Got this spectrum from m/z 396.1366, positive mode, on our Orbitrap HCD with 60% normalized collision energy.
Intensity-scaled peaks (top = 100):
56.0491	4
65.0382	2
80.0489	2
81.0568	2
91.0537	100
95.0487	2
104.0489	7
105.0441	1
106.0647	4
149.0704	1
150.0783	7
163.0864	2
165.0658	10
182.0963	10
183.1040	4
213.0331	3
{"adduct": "[M+H]+", "formula": "C21H21N3O3S", "name": "N-BENZYL-1-OXO-N-PHENYL-1H,2H,3H,4H,5H-PYRROLO[1,2-A][1,4]DIAZEPINE-8-SULFONAMIDE", "smiles": "O=C1NCCCn2cc(S(=O)(=O)N(Cc3ccccc3)c3ccccc3)cc21"}
